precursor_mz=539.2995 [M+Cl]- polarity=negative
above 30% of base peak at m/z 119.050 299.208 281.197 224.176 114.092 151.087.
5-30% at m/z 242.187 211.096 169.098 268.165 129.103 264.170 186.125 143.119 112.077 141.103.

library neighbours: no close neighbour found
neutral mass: 504.3312
formula: C27H44N4O5
rdbe: 8
name: dihexa
smiles: CCCCCC(=O)NC(Cc1ccc(O)cc1)C(=O)NC(C(=O)NCCCCCC(N)=O)C(C)CC
instrument: Orbitrap ID-X
collision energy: NCE 60
